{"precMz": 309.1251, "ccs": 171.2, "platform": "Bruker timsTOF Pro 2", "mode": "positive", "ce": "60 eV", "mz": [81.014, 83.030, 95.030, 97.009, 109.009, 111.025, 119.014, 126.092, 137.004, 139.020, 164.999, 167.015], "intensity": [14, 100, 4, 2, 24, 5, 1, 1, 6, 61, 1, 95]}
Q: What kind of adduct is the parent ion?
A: [M+H]+
Q: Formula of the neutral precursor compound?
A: C15H17FN2O4
Q: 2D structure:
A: CN1CCOC2CN(C(=O)c3c(F)ccc4c3OCO4)CC21
